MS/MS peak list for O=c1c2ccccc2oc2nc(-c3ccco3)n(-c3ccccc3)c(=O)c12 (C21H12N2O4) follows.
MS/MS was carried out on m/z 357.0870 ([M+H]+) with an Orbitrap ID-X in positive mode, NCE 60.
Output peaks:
major [30-100%]: 169.040 [C10H5N2O+] / 170.060 / 264.065 / 281.056 [C15H9N2O4+] / 357.087 [C21H13N2O4+]
moderate [5-30%]: 77.038 [C6H5+] / 95.049 / 105.045 / 121.028 / 188.034 / 206.045 / 236.071 / 289.061 [C17H9N2O3+]
minor [0-5%]: 51.023 [C4H3+] / 53.038 / 94.029 / 95.013 / 115.054 / 307.071 / 328.084 [C20H12N2O3+]
